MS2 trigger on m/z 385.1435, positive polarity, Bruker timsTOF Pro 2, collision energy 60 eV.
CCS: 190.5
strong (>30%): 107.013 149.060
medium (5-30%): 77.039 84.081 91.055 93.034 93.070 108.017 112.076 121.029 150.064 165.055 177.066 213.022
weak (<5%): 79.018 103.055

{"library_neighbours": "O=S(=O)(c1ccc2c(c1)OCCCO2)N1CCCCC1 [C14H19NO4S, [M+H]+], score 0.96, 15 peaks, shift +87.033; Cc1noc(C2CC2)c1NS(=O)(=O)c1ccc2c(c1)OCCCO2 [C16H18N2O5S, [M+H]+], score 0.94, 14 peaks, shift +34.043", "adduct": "[M+H]+", "formula": "C17H24N2O6S", "fragments": "149.060 C9H9O2+, 107.013 C6H3O2+, 91.055 C7H7+, 84.081 C5H10N+, 77.039 C6H5+", "diagnostic_ions": "77.039 = phenyl", "smiles": "CN(CC(=O)N1CCCC1CO)S(=O)(=O)c1ccc2c(c1)OCCCO2"}
